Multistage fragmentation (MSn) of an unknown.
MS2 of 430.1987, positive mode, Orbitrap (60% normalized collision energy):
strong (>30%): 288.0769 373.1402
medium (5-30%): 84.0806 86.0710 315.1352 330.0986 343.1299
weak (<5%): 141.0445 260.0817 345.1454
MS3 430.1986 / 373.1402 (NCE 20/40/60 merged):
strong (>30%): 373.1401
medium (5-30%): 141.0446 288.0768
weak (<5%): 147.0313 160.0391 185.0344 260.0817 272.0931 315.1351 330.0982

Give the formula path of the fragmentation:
C23H24N7O2+, minus C3H7N gives C20H17N6O2+
1. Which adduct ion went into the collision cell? [M+H]+
2. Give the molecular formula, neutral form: C23H23N7O2
3. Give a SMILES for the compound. CN1CCN(c2nc(Nc3ccc4c(c3)OCO4)c3cnn(-c4ccccc4)c3n2)CC1
